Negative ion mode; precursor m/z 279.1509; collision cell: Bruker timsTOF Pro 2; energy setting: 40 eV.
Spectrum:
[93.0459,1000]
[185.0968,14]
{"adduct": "[M-H]-", "candidate_formulas": "C18H20N2O (+2.2 ppm), C8H18F2N8O (+3.6 ppm), C13H20F4N2 (+6.8 ppm), C11H17FN8 (+7.7 ppm), C14H26ClFO2 (-8.4 ppm); 14 CHNOPSFCl formulas within 10 ppm", "formula": "C18H20N2O", "precursor_ion": "C18H19N2O-", "fragments": "93.0459 C5H5N2-", "smiles": "O=C(Nc1ccncc1)C1CCCC1Cc1ccccc1"}
